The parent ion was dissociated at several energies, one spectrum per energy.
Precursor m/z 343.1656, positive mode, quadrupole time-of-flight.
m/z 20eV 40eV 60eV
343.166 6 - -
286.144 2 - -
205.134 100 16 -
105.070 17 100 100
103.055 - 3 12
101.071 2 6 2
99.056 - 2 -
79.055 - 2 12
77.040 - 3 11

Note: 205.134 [C12H17N2O+] is the top peak at low CE, replaced by 105.070 [C8H9+] once the energy is high.
Adduct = [M+H]+
Fragments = 205.134 C12H17N2O+; 105.070 C8H9+; 103.055 C8H7+; 79.055 C6H7+; 77.040 C6H5+
Formula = C19H22N2O4
Smiles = Cc1ccccc1CN(C)C(=O)NCCOc1ccc2c(c1)OCO2
